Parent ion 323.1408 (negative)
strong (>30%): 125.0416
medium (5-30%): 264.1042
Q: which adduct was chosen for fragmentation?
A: [M-H]-
Q: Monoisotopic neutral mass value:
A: 324.1485
Q: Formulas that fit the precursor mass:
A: C16H21FN2O4 (-1.4 ppm), C15H26ClFO4 (-7.1 ppm), C14H18F2N6O (-9.1 ppm); 42 CHNOPSFCl formulas within 10 ppm
Q: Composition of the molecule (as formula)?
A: C16H21FN2O4
Q: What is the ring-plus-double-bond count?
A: 7
Q: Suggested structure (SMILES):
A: C1CCN(C(=O)COc2cc(C)ccc2F)CC1(O)CC(N)=O
Q: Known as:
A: 2-{1-[2-(2-fluoro-5-methylphenoxy)acetyl]-3-hydroxypiperidin-3-yl}acetamide
Q: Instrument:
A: Bruker timsTOF Pro 2
Q: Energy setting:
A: stepped 20/40/60 eV
Q: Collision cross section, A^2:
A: 182.9
